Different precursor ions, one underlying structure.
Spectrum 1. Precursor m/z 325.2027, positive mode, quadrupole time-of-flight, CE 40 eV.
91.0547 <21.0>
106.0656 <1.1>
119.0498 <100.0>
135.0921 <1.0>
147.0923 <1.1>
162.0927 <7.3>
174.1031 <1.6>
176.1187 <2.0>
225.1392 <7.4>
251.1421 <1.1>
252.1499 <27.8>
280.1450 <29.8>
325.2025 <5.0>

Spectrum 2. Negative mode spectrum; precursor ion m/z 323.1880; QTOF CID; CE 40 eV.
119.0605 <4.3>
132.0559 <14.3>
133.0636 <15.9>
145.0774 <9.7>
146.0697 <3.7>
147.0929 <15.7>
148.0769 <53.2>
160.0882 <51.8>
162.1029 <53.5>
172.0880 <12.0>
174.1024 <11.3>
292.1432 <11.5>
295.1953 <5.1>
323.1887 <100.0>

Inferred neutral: 324.1954 from 325.2027 as [M+H]+, 324.1953 from 323.1880 as [M-H]-
Question: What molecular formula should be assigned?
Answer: C19H24N4O
Question: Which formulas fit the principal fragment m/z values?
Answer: from the [M+H]+ precursor, 280.1450 C17H18N3O+, 252.1499 C16H18N3+, 162.0927 C10H12NO+, 119.0498 C8H7O+, 91.0547 C7H7+
Question: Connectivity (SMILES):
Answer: CN(C)C(=O)c1cccc(CNc2ncnc3c2CCCCC3)c1
